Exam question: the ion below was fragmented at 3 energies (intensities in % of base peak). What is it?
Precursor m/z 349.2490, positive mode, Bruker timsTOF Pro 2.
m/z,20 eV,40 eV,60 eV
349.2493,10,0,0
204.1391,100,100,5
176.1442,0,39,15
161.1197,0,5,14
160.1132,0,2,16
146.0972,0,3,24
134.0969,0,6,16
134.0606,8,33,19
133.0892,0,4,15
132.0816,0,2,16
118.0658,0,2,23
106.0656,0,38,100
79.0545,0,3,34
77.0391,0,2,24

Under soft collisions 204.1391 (C13H18NO+) leads; under hard collisions 106.0656 (C7H8N+) leads.
Adduct: [M+H]+
Fragments: 204.1391 C13H18NO+, 176.1442 C12H18N+, 161.1197 C11H15N+, 160.1132 C11H14N+, 146.0972 C10H12N+, 134.0969 C9H12N+, 134.0606 C8H8NO+, 133.0892 C9H11N+
Formula: C20H32N2O3
Name: N-[2-hydroxy-2-(oxan-4-yl)ethyl]-2-methyl-3-[(3-methylbutan-2-yl)amino]benzamide
Smiles: Cc1c(NC(C)C(C)C)cccc1C(=O)NCC(O)C1CCOCC1
